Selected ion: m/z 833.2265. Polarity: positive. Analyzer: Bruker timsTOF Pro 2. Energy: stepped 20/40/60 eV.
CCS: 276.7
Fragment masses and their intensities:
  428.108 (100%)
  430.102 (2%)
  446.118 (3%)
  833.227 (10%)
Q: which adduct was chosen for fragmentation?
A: [2M+Na]+
Q: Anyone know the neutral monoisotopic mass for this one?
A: 405.1181
Q: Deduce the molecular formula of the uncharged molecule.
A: C19H23N3O3S2
Q: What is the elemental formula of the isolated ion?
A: C38H46N6NaO6S4+
